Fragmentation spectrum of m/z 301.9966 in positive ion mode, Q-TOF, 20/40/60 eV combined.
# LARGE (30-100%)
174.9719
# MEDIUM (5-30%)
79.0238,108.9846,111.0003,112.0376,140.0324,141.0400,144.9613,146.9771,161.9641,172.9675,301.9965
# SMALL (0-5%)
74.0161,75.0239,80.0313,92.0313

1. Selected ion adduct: [M+H]+
2. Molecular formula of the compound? C10H8Cl2F3NO2
3. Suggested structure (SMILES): FC(F)(F)CNC(=O)COc1cc(Cl)ccc1Cl
